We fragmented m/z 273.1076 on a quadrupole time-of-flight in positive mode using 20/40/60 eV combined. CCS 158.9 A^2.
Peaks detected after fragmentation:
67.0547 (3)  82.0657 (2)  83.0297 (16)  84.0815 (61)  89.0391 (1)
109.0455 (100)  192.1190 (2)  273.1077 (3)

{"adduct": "[M+H]+", "formula": "C12H17FN2O2S", "smiles": "NCC(NS(=O)(=O)Cc1ccccc1F)C1CC1"}
